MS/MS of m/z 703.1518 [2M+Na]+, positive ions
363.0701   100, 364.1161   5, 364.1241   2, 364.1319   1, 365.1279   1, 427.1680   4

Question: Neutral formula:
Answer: C16H12N4O5
Question: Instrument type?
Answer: Bruker timsTOF Pro 2
Question: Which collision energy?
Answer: 20/40/60 eV combined
Question: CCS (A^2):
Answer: 258.6
